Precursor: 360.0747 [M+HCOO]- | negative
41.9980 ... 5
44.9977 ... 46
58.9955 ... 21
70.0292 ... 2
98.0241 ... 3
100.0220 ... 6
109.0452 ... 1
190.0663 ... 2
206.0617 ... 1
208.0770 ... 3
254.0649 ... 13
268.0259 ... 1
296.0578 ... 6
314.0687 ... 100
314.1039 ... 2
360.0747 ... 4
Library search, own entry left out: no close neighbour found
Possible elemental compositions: C11H15Cl2N7 (-0.3 ppm), C14H18FNO2S2 (+0.6 ppm), C9H19ClFN5S2 (+3.3 ppm), C13H17NO6S (-3.7 ppm), C10H19Cl2N3O4 (+3.9 ppm); 29 CHNOPSFCl formulas within 5 ppm
Q: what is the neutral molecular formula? C14H18FNO2S2
Structure, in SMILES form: O=C(Cc1ccc(F)cc1)NCC1(O)CSCCSC1
Instrument: Orbitrap ID-X
Collision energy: merged NCE 15/20/60
